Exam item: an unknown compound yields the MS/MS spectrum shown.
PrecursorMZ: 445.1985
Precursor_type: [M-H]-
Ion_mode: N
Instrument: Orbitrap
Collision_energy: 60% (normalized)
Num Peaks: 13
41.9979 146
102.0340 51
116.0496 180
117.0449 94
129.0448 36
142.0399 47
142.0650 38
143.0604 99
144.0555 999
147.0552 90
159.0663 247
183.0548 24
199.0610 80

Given [M-H]-, one obtains M = 445.1985 + 1.0073 = 446.2058 Da.
5 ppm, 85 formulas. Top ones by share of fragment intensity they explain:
C19H27ClN10O 0.0 ppm, 100%
C18H27N10O2P +0.4 ppm, 100%
C19H26F4N6O2 +1.0 ppm, 100%
C24H26N6O3 -1.9 ppm, 100%
Equal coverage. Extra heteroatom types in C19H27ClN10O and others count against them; C24H26N6O3 stands (-1.9 ppm, RDBE 15).
Given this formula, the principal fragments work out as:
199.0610 C10H7N4O-, loss of C14H18N2O2
159.0663 C8H7N4-, loss of C16H18N2O3
144.0555 C8H6N3-, loss of C16H19N3O3
142.0650 C10H8N-, loss of C14H17N5O3
142.0399 C8H4N3-, loss of C16H21N3O3
116.0496 C8H6N-, loss of C16H19N5O3
41.9979 CNO-, loss of C23H25N5O2; cyanate
Fragment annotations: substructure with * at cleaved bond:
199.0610 *C(*)C(=O)NNc1ncnc2ccccc12
159.0663 *NNc1ncnc2ccccc12
144.0555 *Nc1ncnc2ccccc12
142.0650 *C(*)Cc1c[nH]c2ccccc12
Formula C24H26N6O3 - structure CC(C)(C)OC(=O)NC(Cc1c[nH]c2ccccc12)C(=O)NNc1ncnc2ccccc12.
